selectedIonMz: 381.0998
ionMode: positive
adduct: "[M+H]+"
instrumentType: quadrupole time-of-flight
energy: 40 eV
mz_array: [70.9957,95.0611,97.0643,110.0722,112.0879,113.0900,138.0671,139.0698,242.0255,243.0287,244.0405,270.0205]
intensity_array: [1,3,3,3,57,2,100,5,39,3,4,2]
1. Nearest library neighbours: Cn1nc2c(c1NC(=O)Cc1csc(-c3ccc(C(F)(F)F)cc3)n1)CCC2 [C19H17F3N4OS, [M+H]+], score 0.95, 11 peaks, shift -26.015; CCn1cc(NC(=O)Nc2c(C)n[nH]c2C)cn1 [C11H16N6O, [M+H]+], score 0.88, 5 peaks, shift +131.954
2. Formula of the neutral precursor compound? C17H15F3N4OS
3. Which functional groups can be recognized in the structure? amide, benzene ring, pyrazole, thiazole, trifluoromethyl
4. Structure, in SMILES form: Cc1cc(NC(=O)Cc2csc(-c3ccc(C(F)(F)F)cc3)n2)n(C)n1
5. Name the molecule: N-(1,3-dimethyl-1H-pyrazol-5-yl)-2-{2-[4-(trifluoromethyl)phenyl]-1,3-thiazol-4-yl}acetamide
